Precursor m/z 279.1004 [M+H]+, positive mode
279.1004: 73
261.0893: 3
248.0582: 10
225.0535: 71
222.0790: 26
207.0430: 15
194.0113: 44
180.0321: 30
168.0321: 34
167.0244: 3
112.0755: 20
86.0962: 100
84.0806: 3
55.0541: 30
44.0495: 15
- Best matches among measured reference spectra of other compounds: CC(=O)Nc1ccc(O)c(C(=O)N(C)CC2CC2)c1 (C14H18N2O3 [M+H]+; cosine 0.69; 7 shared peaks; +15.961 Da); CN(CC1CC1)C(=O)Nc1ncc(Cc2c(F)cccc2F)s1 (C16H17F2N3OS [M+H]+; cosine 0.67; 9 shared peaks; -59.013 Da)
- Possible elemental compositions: C13H15ClN4O (-1.1 ppm), C8H12F2N6O3 (-2.8 ppm), C18H14O3 (-4.2 ppm), C16H13F3O (+4.6 ppm); 19 CHNOPSFCl formulas within 5 ppm
- Anyone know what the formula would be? C13H15ClN4O
- Give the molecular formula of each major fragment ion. 225.0535 C9H10ClN4O+, 207.0430 C9H8ClN4+, 194.0113 C8H5ClN3O+, 168.0321 C7H7ClN3+, 112.0755 C6H10NO+, 86.0962 C5H12N+, 55.0541 C4H7+, 44.0495 C2H6N+
- Any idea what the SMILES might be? CN(CC1CC1)C(=O)Nc1ccc(Cl)c2cn[nH]c12
- Instrument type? Orbitrap ID-X
- CE: NCE 20%
